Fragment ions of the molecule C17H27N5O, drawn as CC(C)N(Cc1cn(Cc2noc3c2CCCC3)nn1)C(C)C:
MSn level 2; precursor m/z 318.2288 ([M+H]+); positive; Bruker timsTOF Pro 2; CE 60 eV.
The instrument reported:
**High, above 30% of base peak** 77.0390, 79.0545 [C6H7+], 91.0548
**Mid, 5-30%** 72.0811 [C4H10N+], 80.0499 [C5H6N+], 81.0703 [C6H9+], 93.0577 [C6H7N+], 94.0658 [C6H8N+], 106.0655 [C7H8N+], 114.1287 [C7H16N+], 118.0650 [C8H8N+], 119.0614, 120.0816 [C8H10N+], 133.0770, 145.0772
